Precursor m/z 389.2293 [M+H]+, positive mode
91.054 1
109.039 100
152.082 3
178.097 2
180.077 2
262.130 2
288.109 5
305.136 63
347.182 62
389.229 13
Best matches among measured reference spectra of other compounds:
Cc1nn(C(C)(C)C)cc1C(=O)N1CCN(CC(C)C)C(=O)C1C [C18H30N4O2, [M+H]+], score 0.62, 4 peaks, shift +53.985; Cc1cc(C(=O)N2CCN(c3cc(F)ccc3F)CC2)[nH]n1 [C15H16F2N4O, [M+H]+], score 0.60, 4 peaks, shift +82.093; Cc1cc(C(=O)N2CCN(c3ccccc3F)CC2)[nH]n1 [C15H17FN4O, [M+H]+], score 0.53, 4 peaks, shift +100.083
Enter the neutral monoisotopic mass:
388.2223
Which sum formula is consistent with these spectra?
C19H28N6O3
Structure, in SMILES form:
CC(C)n1c(N2CCN(C(=O)c3ccnn3C)CC2)cc(=O)n(C(C)C)c1=O
MS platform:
Orbitrap ID-X
Energy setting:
merged NCE 20/30/60
